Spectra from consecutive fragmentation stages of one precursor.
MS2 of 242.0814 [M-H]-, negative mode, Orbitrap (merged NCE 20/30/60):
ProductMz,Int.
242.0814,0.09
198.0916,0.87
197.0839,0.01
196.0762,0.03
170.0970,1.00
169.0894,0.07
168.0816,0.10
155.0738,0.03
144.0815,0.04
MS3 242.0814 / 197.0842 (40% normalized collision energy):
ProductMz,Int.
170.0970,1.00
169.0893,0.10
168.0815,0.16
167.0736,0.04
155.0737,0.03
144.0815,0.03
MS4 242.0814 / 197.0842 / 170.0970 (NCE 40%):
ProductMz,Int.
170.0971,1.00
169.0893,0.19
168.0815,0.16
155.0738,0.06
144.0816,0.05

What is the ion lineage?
C14H12NO3-, minus CHO2 gives C13H11NO-
formula	C14H13NO3
smiles	Cc1ccc(-n2cc(C(=O)O)ccc2=O)cc1C
